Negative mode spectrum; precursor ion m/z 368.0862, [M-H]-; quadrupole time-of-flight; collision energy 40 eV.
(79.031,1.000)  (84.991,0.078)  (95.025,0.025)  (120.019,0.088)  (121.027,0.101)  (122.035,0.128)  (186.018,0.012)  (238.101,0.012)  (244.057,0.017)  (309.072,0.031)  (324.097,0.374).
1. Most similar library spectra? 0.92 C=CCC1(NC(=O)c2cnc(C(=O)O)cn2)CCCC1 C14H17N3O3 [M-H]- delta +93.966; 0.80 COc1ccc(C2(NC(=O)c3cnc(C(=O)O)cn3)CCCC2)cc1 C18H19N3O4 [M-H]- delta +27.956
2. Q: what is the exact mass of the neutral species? 369.0936
3. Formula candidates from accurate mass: C13H19Cl2F2N5O (0.0 ppm), C16H14F3N3O4 (-0.4 ppm), C14H22ClF2N3S2 (+6.2 ppm); 129 CHNOPSFCl formulas within 10 ppm
4. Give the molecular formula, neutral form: C16H14F3N3O4
5. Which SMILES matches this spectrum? CC(C)(NC(=O)c1cnc(C(=O)O)cn1)c1ccc(OC(F)(F)F)cc1
6. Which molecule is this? 5-({2-[4-(trifluoromethoxy)phenyl]propan-2-yl}carbamoyl)pyrazine-2-carboxylic acid
